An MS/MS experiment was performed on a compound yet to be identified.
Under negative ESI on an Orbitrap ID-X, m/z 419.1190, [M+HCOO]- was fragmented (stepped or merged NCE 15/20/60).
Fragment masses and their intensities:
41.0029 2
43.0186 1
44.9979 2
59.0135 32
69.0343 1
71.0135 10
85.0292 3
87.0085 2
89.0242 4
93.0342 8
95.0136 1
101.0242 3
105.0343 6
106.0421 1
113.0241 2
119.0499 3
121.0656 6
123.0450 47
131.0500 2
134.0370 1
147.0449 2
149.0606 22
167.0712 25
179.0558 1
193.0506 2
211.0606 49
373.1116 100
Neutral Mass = 374.1213
Precursor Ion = C17H23O12-
Diagnostic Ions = 59.0135 = acetate or sugar cross-ring ion
Formula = C16H22O10
Rdbe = 6
Groups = carboxylic acid; alcohol; glycoside
Smiles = O=C(O)C1=COC(OC2OC(CO)C(O)C(O)C2O)C2C(CO)=CCC12
Name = Geniposidic acid
Reported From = Eucommia ulmoides, Gardenia jasminoides, Galium mollugo, among others
